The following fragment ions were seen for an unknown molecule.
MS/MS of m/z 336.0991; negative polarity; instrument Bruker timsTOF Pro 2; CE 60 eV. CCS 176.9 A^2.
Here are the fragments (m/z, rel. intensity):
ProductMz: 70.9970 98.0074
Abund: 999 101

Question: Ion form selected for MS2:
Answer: [M-H]-
Question: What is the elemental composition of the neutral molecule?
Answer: C16H17F2N3OS
Question: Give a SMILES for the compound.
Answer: Cc1ncsc1C(=O)NC1CCN(C)C1c1ccc(F)c(F)c1
